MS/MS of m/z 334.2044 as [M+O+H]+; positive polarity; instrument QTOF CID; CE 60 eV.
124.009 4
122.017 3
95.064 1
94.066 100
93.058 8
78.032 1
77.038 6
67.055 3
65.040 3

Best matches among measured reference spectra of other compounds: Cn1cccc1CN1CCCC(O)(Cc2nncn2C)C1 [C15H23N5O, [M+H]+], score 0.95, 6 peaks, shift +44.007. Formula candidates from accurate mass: C16H31NO3S (-0.8 ppm), C17H24FN5 (+2.0 ppm), C16H28FNO4 (+6.2 ppm), C12H27N7OS (+7.7 ppm); 9 CHNOPSFCl formulas within 10 ppm. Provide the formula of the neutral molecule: C17H24FN5. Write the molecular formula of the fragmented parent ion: C17H25FN5O+. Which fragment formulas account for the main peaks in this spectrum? 94.066 C6H8N+; 77.038 C6H5+. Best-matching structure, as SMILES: CN(Cc1ccn(C)c1)CC1CC(F)CN1Cc1cncnc1.
